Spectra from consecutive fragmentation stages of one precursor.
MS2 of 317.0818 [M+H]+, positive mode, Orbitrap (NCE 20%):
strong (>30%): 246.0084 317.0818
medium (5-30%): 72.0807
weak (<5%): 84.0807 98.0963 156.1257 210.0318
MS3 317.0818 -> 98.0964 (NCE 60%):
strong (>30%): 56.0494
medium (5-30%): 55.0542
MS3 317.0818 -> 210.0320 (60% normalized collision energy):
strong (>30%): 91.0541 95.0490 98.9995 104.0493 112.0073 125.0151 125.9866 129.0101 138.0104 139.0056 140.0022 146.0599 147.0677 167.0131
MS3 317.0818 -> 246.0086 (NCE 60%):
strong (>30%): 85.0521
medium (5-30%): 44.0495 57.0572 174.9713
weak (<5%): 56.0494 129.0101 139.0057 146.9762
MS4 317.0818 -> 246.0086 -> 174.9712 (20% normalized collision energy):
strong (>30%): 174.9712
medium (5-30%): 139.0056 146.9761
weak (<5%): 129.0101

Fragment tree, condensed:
C14H19Cl2N2O2+ -(C8H7Cl2NO2)-> C6H12N+
C14H19Cl2N2O2+ -(C4H10ClN)-> C10H9ClNO2+
C14H19Cl2N2O2+ -(C4H9N)-> C10H10Cl2NO2+ -(C3H5NO)-> C7H5Cl2O+
Give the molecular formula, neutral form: C14H18Cl2N2O2
What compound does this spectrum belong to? 2-(2,4-dichlorophenoxy)-N-[2-(1-pyrrolidinyl)ethyl]acetamide
Write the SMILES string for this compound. O=C(COc1ccc(Cl)cc1Cl)NCCN1CCCC1
